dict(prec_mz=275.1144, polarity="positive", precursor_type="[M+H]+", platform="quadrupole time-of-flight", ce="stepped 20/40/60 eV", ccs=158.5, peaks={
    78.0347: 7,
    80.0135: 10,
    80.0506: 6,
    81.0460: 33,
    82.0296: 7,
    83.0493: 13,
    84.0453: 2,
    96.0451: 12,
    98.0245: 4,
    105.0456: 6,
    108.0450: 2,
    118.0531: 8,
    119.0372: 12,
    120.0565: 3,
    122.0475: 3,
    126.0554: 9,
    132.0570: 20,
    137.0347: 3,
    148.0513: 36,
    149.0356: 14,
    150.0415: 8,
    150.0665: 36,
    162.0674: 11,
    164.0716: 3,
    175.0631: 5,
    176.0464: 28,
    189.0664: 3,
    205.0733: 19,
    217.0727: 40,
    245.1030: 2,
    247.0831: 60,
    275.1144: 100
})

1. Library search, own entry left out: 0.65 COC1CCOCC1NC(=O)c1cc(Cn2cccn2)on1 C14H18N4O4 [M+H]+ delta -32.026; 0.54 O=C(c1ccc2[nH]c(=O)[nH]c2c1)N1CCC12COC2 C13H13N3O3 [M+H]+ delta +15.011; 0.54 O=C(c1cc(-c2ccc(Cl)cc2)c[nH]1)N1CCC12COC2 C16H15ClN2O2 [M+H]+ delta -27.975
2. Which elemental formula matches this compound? C13H14N4O3
3. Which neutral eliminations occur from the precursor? C2H4 (ethylene) to 247.0831
4. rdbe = 9
5. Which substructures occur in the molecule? amide; pyrazole
6. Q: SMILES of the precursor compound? O=C(c1cc(Cn2cccn2)on1)N1CCC12COC2
